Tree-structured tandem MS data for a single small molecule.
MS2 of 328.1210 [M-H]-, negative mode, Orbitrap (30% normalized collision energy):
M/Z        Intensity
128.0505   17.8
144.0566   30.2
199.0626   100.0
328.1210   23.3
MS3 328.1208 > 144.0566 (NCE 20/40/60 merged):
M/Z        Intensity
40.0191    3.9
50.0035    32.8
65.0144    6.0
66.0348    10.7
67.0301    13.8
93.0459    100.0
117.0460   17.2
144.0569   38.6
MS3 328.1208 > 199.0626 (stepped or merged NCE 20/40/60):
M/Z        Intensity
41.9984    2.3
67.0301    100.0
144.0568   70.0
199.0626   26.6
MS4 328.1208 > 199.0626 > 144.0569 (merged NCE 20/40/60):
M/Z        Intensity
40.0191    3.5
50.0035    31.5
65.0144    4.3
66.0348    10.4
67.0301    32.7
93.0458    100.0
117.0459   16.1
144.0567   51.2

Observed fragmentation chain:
C19H14N5O- -(C11H8N2O)-> C8H6N3-
C19H14N5O- -(C9H7N)-> C10H7N4O- -(C2HNO)-> C8H6N3-
- Which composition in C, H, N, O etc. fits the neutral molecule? C19H15N5O
- Resolved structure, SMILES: O=C(NCc1ccnc(-n2ccnc2)c1)c1cncc2ccccc12
